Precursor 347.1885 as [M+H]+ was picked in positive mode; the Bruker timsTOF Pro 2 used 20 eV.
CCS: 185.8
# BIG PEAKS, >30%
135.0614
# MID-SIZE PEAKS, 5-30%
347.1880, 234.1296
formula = C18H23FN4O2
fragments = 234.1296 C14H17FNO+; 135.0614 C9H8F+
smiles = C(C=Cc1ccc(F)cc1)N1CC(OC)CC1c1n[nH]c(=O)n1CC
